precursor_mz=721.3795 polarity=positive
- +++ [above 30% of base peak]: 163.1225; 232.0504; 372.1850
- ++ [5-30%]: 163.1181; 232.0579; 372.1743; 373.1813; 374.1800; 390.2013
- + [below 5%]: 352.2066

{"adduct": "[2M+Na]+", "formula": "C17H27N5OS", "smiles": "CN1C2CCC1CN(C(=O)Nc1nnc(CC3CCCC3)s1)CC2", "instrument": "Bruker timsTOF Pro 2", "collision_energy": "20/40/60 eV combined", "ccs": "277.4"}
